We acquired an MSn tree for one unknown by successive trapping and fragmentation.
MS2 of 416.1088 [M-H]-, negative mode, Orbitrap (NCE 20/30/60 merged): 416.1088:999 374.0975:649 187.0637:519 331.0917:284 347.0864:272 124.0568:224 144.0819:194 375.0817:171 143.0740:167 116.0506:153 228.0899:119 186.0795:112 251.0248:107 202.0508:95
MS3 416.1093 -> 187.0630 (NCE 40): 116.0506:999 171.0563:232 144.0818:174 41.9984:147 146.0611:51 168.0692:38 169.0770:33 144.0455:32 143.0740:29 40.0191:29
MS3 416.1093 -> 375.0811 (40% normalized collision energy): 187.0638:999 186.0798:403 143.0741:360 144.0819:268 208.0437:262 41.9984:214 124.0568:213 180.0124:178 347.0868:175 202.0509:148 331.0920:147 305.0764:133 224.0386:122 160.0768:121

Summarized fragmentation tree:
C20H19FN3O4S- -(C2H3N)-> C18H16FN2O4S-
formula	C20H20FN3O4S
smiles	CC(=O)Nc1onc(C)c1-c1ccc(C)c(S(=O)(=O)Nc2ccc(F)cc2C)c1
name	N-(4-{3-[(4-FLUORO-2-METHYLPHENYL)SULFAMOYL]-4-METHYLPHENYL}-3-METHYL-1,2-OXAZOL-5-YL)ACETAMIDE
